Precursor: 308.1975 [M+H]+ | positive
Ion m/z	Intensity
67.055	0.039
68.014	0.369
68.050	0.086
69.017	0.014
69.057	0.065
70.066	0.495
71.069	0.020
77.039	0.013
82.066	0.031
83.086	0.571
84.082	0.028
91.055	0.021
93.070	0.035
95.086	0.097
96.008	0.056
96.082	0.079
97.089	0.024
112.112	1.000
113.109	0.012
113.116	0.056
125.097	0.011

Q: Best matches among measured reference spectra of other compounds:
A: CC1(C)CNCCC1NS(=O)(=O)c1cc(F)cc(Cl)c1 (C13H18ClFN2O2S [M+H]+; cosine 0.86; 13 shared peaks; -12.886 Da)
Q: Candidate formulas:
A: C16H25N3O3 (+2.1 ppm), C14H27F2N3S (+2.8 ppm), C15H30ClNO3 (-3.9 ppm), C10H26N7O2P (+5.4 ppm), C13H29N3O3S (-8.9 ppm); 14 CHNOPSFCl formulas within 10 ppm
Q: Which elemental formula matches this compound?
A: C16H25N3O3
Q: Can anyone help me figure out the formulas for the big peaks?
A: 112.112 C7H14N+, 95.086 C7H11+, 83.086 C6H11+, 70.066 C4H8N+, 68.014 C3H2NO+
Q: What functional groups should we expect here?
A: amide, piperidine
Q: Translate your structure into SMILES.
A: CC(=O)N1CCC(NC(=O)c2conc2C(C)C)C(C)(C)C1
Q: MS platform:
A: Bruker timsTOF Pro 2
Q: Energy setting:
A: 60 eV
Q: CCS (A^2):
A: 182.0
